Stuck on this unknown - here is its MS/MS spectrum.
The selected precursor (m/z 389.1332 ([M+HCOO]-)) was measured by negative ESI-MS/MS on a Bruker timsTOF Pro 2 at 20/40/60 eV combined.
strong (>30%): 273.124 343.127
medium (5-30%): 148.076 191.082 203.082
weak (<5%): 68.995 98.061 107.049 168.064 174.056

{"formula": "C16H19F3N2O3", "smiles": "O=C(NC1COc2ccccc2C1)N1CCC(O)(C(F)(F)F)CC1", "name": "N-(3,4-dihydro-2H-1-benzopyran-3-yl)-4-hydroxy-4-(trifluoromethyl)piperidine-1-carboxamide"}
